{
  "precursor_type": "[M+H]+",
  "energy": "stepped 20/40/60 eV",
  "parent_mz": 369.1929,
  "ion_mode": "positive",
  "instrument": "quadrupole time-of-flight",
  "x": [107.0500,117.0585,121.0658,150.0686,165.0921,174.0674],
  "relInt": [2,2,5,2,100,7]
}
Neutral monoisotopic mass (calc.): 368.1848. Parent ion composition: C20H25N4O3+. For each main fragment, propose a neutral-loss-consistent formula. 174.0674 C9H8N3O+, 165.0921 C10H13O2+, 121.0658 C8H9O+. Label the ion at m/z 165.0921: C10H13O2+. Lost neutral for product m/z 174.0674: C11H17NO2. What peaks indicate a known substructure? 121.0658 = methoxybenzyl, 107.0500 = hydroxybenzyl. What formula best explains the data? C20H24N4O3. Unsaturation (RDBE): 11. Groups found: phenol, methoxy, tertiary amine, benzene ring. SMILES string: c1ccccc1-n1nnc(O)c1CN(C)Cc1cc(OC)c(OC)cc1C.
